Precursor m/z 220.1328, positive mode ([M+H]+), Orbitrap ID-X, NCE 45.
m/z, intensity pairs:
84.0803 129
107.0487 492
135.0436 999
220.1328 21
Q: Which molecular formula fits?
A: C13H17NO2
Q: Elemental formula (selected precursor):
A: C13H18NO2+
Q: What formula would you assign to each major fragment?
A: 135.0436 C8H7O2+, 107.0487 C7H7O+, 84.0803 C5H10N+
Q: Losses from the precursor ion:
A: C5H11N (piperidine) to 135.0436
Q: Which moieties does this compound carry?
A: carboxylic acid; tertiary amine; benzene ring; piperidine
Q: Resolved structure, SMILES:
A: O=C(O)c1ccc(CN2CCCCC2)cc1
